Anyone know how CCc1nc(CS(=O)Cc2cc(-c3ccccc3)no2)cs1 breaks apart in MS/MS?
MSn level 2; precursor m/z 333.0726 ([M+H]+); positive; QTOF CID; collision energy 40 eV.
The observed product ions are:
strong (>30%): 126.038 [C6H8NS+] 127.045 [C6H9NS+]
medium (5-30%): 70.995
weak (<5%): 112.022 [C5H6NS+]
CCS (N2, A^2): 166.3
